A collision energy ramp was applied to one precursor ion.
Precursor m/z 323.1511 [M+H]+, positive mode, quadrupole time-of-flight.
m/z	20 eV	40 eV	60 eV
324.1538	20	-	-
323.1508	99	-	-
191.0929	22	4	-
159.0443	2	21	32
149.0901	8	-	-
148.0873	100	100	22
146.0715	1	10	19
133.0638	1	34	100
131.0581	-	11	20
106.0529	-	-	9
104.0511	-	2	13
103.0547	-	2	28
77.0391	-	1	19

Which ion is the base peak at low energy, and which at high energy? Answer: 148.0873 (C8H10N3+) and 133.0638 (C9H9O+), respectively.
Formula	C18H18N4O2
Smiles	n1nc(C2CCCN2C(=O)c2oc3ccccc3c2C)ccc1N
